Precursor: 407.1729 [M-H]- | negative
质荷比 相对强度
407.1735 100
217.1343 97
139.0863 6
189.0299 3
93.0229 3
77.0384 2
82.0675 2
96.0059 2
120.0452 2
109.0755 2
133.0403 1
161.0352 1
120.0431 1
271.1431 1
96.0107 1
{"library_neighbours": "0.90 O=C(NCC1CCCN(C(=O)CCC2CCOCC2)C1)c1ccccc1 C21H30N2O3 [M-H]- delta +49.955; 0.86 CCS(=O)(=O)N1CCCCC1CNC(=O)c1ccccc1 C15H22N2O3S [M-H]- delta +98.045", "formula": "C22H24N4O4", "fragments": "217.1343 C13H17N2O-, 189.0299 C9H5N2O3-, 139.0863 C7H11N2O-", "smiles": "c1cc(-c2noc(CCC(=O)N3CCCC(CNC(=O)c4ccccc4)C3)n2)co1", "instrument": "Bruker timsTOF Pro 2", "collision_energy": "20/40/60 eV combined", "ccs": "197.6"}
